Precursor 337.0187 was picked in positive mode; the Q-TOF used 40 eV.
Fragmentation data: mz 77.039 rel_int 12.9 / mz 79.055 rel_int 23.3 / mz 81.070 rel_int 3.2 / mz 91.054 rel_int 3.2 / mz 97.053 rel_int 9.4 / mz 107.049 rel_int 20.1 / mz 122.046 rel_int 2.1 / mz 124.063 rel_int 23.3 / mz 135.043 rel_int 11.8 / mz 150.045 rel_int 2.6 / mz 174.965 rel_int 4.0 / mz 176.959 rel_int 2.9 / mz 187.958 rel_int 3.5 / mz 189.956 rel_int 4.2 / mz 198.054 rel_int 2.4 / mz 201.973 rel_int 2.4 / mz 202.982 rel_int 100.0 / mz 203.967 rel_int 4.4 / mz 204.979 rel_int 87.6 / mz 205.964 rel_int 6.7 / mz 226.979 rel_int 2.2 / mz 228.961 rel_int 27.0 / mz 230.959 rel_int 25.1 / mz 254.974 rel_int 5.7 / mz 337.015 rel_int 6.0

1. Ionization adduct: [M+H]+
2. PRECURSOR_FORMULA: C14H14BrN2O3+
3. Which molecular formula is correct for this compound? C14H13BrN2O3
4. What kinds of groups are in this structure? amide; pyridine; furan; aryl bromide
5. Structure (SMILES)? Cn1cc(NC(=O)C2CC2c2ccco2)cc(Br)c1=O
